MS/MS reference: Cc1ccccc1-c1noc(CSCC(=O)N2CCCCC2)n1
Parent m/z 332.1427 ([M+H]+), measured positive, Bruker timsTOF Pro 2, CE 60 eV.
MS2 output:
84.081, 30 (C5H10N+) | 91.055, 2 (C7H7+) | 98.097, 100 (C6H12N+) | 112.077, 6 (C6H10NO+) | 116.051, 5 | 130.069, 8 (C6H12NS+) | 172.080, 2 (C8H14NOS+)
